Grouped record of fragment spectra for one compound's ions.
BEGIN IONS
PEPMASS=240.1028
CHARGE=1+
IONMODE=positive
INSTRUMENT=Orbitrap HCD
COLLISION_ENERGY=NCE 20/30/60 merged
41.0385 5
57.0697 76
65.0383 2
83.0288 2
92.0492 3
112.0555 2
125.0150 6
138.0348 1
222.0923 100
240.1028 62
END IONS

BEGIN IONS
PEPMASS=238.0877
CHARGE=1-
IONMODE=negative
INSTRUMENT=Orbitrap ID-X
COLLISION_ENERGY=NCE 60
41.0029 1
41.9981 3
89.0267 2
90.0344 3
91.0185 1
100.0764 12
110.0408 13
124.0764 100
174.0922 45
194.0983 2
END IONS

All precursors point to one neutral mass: 239.0955 from 240.1028 as [M+H]+, 239.0950 from 238.0877 as [M-H]-.
Anyone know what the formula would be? C12H14FNO3
Give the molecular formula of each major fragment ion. from the [M-H]- precursor, 174.0922 C11H12NO-; 110.0408 C6H5FN-; 100.0764 C5H10NO-; 90.0344 C6H4N-; 41.9981 CNO-
Compound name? 5-(2,2-dimethylpropanamido)-2-fluorobenzoic acid
Structure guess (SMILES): CC(C)(C)C(=O)Nc1ccc(F)c(C(=O)O)c1
